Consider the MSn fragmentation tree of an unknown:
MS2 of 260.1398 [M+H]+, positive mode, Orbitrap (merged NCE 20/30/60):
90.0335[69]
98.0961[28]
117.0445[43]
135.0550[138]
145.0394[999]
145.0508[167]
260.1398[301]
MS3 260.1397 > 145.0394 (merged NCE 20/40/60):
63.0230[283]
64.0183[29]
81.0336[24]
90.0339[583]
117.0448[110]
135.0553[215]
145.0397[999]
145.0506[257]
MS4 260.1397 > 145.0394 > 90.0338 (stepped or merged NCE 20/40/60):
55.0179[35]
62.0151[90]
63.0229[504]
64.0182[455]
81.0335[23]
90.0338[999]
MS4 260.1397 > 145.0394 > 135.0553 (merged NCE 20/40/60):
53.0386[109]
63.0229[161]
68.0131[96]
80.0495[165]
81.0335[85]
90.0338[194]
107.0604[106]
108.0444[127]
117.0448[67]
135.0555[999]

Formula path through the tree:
C14H18N3O2+ -(C6H13NO)-> C8H5N2O+ -(C2HNO)-> C6H4N+
- Molecular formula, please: C14H17N3O2
- Compound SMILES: O=C(c1ccc2[nH]ncc2c1)N1CCC(CO)CC1
